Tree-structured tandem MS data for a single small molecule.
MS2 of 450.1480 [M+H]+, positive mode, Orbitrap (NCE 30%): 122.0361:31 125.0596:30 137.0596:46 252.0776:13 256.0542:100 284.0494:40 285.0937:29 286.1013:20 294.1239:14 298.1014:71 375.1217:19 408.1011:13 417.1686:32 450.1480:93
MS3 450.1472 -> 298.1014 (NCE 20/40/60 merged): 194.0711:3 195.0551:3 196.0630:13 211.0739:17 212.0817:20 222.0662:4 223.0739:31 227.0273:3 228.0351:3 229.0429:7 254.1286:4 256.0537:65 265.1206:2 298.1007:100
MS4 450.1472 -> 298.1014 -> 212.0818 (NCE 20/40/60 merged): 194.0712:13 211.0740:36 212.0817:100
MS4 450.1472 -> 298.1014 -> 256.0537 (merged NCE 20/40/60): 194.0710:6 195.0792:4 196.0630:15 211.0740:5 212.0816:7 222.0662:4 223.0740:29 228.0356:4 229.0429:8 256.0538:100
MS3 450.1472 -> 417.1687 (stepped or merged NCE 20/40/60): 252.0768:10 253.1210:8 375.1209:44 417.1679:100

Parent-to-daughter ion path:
C24H24N3O4S+ -(C8H8O3)-> C16H16N3OS+ -(C3H6)-> C13H10N3OS+
C24H24N3O4S+ -(HS)-> C24H23N3O4+
1. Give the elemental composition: C24H23N3O4S
2. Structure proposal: C(Oc1ccccc1OC)C(=O)Nc1ccc2c(c1)Sc1ncccc1C(=O)N2C(C)C
